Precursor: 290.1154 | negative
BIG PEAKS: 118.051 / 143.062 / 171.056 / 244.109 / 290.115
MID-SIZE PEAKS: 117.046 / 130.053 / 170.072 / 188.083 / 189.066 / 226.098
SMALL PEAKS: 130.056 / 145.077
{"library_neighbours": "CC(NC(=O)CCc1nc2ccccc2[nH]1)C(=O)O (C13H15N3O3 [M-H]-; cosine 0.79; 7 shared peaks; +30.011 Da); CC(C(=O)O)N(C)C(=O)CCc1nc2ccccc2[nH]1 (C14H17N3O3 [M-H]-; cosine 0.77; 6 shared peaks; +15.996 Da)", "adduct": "[M-H]-", "formula": "C14H17N3O4", "fragments": "244.109 C13H14N3O2-; 226.098 C13H12N3O-; 188.083 C10H10N3O-; 171.056 C10H7N2O-; 143.062 C9H7N2-; 130.053 C5H8NO3-; 118.051 C4H8NO3-; 117.046 C7H5N2-", "smiles": "OC(C)(CNC(=O)CCc1nc2ccccc2[nH]1)C(=O)O", "name": "3-[3-(1H-1,3-benzodiazol-2-yl)propanamido]-2-hydroxy-2-methylpropanoic acid", "instrument": "Bruker timsTOF Pro 2", "collision_energy": "stepped 20/40/60 eV", "ccs": "164.7"}
